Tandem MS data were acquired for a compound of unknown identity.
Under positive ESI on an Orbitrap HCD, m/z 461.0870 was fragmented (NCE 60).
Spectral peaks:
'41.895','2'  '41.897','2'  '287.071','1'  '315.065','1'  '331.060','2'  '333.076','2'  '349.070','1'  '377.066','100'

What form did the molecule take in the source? [M+H]+. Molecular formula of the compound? C25H16O9. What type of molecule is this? 1-benzopyrans. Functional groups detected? carboxylic acid, ester, lactone, benzene ring. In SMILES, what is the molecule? CC(=O)Oc1ccc2c(c1)Oc1cc(OC(C)=O)ccc1C21OC(=O)c2cc(C(=O)O)ccc21. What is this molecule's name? 5-Carboxyfluorescein diacetate.
